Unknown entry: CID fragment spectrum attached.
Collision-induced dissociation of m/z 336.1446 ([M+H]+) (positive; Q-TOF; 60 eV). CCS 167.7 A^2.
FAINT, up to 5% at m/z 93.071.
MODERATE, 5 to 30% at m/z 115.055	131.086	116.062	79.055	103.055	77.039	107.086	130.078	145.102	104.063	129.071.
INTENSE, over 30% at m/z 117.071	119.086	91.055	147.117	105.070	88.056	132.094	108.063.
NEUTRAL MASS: 335.1367
PRECURSOR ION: C15H24F2NO3S+
FORMULA: C15H23F2NO3S
SMILES: c1(S(=O)(=O)N(CCO)CC(F)F)c(C)c(C)c(C)c(C)c1C
